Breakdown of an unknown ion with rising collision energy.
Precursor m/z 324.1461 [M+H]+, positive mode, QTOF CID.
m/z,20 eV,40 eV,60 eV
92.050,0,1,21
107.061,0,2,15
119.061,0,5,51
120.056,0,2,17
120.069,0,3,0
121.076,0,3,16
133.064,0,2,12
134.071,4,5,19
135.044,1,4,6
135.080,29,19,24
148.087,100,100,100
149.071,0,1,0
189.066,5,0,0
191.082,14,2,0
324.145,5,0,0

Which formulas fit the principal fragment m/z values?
191.082 C10H11N2O2+; 148.087 C8H10N3+; 134.071 C7H8N3+; 121.076 C7H9N2+; 120.056 C6H6N3+; 119.061 C7H7N2+; 107.061 C6H7N2+; 92.050 C6H6N+
Top-ranked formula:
C17H17N5O2
Inferred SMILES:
o1c(CN2CCc3cncnc3C2)nnc1-c1ccc(OC)cc1
